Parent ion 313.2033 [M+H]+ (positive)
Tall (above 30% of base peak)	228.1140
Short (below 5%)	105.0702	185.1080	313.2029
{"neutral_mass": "312.1950", "candidate_formulas": "C18H24N4O (+3.2 ppm), C12H26F2N4O3 (-4.1 ppm), C15H30F2O2S (+8.2 ppm); 18 CHNOPSFCl formulas within 10 ppm", "formula": "C18H24N4O", "fragments": "228.1140 C13H14N3O+", "smiles": "CN(C(=O)NCc1nccn1CCc1ccccc1)C1CCC1", "instrument": "Bruker timsTOF Pro 2", "collision_energy": "20 eV", "ccs": "173.0"}
